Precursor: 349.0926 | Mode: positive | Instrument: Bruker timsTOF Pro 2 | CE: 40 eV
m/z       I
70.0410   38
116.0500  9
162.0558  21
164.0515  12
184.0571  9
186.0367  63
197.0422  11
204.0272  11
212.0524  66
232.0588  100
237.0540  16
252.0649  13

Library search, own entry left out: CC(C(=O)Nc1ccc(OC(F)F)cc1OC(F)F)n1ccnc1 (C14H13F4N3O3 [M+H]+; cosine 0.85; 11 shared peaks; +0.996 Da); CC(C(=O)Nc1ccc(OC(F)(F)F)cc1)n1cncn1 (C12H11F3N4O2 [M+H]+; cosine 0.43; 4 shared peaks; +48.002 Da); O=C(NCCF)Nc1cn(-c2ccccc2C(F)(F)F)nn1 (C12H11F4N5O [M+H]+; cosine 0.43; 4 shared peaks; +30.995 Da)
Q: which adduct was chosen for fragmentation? [M+H]+
Determine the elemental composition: C13H12F4N4O3
Determine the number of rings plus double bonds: 8
Molecular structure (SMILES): CC(C(=O)Nc1ccc(OC(F)F)cc1OC(F)F)n1cncn1
